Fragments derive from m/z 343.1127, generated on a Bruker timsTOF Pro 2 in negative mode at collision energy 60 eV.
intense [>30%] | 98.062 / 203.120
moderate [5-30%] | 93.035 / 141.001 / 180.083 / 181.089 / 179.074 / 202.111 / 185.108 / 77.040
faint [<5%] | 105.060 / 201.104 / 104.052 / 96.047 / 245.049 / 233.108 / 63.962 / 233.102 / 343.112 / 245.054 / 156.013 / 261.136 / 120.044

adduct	[M-H]-
candidate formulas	C18H20N2O3S (+1.5 ppm), C17H25ClO3S (-3.8 ppm), C14H20N2O8 (-5.8 ppm), C11H25N2O6PS (+8.4 ppm); 82 CHNOPSFCl formulas within 10 ppm
formula	C18H20N2O3S
fragments	203.120 C12H15N2O-, 202.111 C12H14N2O-, 185.108 C12H13N2-, 141.001 C6H5O2S-, 105.060 C7H7N-, 98.062 C5H8NO-, 93.035 C6H5O-, 77.040 C6H5-
smiles	O=C1CCCCN1Cc1cccc(NS(=O)(=O)c2ccccc2)c1
